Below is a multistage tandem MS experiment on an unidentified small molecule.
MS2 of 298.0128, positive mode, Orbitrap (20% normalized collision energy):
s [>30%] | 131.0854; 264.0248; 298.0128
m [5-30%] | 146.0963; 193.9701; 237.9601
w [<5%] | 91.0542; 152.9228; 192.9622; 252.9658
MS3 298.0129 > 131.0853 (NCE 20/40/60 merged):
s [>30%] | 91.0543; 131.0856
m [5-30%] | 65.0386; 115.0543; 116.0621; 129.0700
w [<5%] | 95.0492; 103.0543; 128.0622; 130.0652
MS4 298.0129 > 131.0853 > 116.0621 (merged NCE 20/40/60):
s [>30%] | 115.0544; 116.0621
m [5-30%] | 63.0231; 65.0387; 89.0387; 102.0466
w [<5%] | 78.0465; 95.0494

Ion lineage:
C13H13ClNOS2+ -(C3H2ClNOS2)-> C10H11+ -(CH3)-> C9H8+
What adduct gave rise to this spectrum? [M+H]+. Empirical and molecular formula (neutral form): C13H12ClNOS2. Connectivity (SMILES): CC1c2ccccc2CCN1c1ssc(=O)c1Cl.
